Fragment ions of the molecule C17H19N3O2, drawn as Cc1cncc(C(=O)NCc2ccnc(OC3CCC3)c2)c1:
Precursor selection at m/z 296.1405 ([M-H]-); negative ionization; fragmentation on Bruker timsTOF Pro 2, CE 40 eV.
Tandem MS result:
[296.1386,2][C17H18N3O2-]  [242.0928,5][C13H12N3O2-]  [241.0970,2][C14H13N2O2-]  [175.0520,4][C9H7N2O2-]  [149.0346,17][C7H5N2O2-]  [148.0759,100][C9H10NO-]  [148.0258,6][C7H4N2O2-]  [147.0209,5][C7H3N2O2-]  [121.0506,2][C7H7NO-]  [121.0405,12][C6H5N2O-]  [120.0598,2]  [120.0441,4][C7H6NO-]  [94.0303,6][C5H4NO-]  [93.0222,33][C5H3NO-]  [92.0504,74][C6H6N-]
